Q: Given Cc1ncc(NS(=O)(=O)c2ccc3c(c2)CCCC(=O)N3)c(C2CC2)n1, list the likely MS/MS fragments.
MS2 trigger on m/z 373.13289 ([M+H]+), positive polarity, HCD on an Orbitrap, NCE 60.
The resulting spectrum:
HIGH (>30%): m/z 148.08652 [C8H10N3+] / 134.07088 [C7H8N3+]
MID (5-30%): m/z 149.09436 [C8H11N3+] / 107.06003 [C6H7N2+] / 80.04914
LOW (<5%): m/z 121.07570 [C7H9N2+]
